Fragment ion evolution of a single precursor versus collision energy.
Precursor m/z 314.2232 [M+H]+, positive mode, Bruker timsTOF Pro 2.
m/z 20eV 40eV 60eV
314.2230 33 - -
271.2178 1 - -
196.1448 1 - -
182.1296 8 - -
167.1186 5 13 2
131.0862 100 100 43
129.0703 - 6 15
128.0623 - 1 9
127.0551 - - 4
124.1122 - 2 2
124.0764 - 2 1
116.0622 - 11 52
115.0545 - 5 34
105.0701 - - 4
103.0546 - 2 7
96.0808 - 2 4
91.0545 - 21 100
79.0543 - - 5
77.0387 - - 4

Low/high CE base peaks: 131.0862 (C10H11+) / 91.0545 (C7H7+).
Question: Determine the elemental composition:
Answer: C19H27N3O
Question: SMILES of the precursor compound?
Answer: CN1CCC2(CCN(C(=O)NCc3ccc(C4CC4)cc3)C2)C1
